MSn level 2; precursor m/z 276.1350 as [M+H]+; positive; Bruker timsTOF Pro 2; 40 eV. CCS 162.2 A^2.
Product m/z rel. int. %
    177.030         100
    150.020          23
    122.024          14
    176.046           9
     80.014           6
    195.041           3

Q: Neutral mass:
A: 275.1270
Q: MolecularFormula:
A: C14H17N3O3
Q: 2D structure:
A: Cc1oc2nc[nH]c(=O)c2c1C(=O)NC(C)CC1CC1
